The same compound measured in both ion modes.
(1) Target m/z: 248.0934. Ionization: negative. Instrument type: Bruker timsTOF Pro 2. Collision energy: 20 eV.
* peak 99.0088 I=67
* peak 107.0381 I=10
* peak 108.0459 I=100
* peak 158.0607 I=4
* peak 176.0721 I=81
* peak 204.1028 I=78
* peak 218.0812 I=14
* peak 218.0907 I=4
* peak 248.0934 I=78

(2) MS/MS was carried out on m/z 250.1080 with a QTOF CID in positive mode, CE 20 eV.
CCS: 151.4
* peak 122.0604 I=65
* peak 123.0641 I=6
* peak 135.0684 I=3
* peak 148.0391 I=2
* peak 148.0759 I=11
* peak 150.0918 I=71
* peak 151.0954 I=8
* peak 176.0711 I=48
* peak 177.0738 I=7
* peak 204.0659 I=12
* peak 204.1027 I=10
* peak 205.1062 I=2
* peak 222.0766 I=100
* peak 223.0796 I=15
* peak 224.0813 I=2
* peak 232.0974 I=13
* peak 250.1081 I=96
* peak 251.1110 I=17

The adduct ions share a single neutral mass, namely 249.1007 from 248.0934 as [M-H]-, 249.1007 from 250.1080 as [M+H]+.
Candidate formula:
C13H15NO4
Q: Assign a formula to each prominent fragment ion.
from the [M+H]+ precursor, 232.0974 C13H14NO3+; 222.0766 C11H12NO4+; 176.0711 C10H10NO2+; 150.0918 C9H12NO+; 122.0604 C7H8NO+
Q: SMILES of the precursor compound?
c1cccc(N2CC(C(=O)O)CC2=O)c1OCC
